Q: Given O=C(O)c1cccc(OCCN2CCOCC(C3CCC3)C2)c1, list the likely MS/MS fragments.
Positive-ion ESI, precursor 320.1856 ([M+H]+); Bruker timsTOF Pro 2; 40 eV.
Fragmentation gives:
70.066 13 C4H8N+
91.055 13 C7H7+
93.071 16 C7H9+
100.077 13 C5H10NO+
103.055 8 C8H7+
121.029 10 C7H5O2+
121.066 23 C8H9O+
124.113 9 C8H14N+
147.045 21 C9H7O2+
176.071 36 C10H10NO2+
182.155 15 C11H20NO+
190.087 37 C11H12NO2+
208.098 25 C11H14NO3+
222.113 19 C12H16NO3+
238.108 100 C12H16NO4+
320.186 16 C18H26NO4+
Ion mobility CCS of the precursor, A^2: 177.7
